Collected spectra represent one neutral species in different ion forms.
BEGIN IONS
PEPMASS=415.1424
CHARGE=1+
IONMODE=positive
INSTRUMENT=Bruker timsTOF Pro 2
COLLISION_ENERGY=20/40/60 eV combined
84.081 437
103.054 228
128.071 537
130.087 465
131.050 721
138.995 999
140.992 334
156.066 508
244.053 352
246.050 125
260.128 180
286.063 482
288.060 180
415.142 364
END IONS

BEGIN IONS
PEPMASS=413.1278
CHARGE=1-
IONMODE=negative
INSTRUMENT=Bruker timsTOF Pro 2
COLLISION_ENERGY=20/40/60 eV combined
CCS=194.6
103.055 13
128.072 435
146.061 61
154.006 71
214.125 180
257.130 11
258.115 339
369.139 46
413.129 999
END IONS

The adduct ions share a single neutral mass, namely 414.1351 from 415.1424 as [M+H]+, 414.1351 from 413.1278 as [M-H]-.
Formula	C22H23ClN2O4
Fragments	from the [M+H]+ precursor, 286.063 C16H13ClNO2+; 156.066 C7H10NO3+; 138.995 C7H4ClO+; 131.050 C9H7O+; 128.071 C6H10NO2+
Smiles	CC1(C(=O)O)CCN(C(=O)CC(NC(=O)c2ccccc2Cl)c2ccccc2)C1
